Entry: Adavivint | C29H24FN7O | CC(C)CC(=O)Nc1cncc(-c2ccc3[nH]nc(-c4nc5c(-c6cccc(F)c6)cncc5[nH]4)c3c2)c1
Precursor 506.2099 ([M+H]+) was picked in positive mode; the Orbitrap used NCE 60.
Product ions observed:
57.0695   44% [C4H9+] | 181.0758   23% | 366.1275   13% | 377.1199   11% | 378.1260   7% |
393.1373   17% | 394.1422   36% [C22H16N7O+] | 395.1386   7% | 421.1445   22% | 422.1523   100% [C24H17FN7+] |
478.2042   9% | 506.2092   32% [C29H25FN7O+]
